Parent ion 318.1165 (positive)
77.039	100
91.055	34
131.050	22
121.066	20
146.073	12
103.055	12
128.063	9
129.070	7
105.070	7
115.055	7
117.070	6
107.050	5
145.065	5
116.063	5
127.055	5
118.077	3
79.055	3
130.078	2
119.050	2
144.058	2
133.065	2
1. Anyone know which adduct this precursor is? [M+H]+
2. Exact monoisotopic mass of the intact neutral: 317.1086
3. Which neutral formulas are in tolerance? C7H15ClF3N9 (+0.4 ppm), C17H19NO3S (+2.1 ppm), C12H14F3N5O2 (-2.3 ppm), C8H18F2N5O4P (+8.8 ppm); 49 CHNOPSFCl formulas within 10 ppm
4. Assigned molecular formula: C17H19NO3S
5. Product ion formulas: 146.073 C10H10O+, 131.050 C9H7O+, 129.070 C10H9+, 128.063 C10H8+, 121.066 C8H9O+, 103.055 C8H7+, 91.055 C7H7+, 77.039 C6H5+
6. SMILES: COc1ccccc1C1CCN(S(=O)(=O)c2ccccc2)C1
7. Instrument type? Bruker timsTOF Pro 2
8. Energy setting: 60 eV
9. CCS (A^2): 165.7
